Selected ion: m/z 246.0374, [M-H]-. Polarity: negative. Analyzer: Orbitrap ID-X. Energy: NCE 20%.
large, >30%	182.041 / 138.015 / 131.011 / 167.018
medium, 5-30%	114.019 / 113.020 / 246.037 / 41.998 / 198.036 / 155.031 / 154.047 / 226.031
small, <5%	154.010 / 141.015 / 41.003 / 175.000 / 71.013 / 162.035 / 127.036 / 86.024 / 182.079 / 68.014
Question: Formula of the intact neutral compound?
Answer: C10H8F3NO3
Question: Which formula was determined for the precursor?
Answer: C10H7F3NO3-
Question: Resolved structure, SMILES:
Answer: CC(NC(=O)c1ccc(F)c(F)c1F)C(=O)O
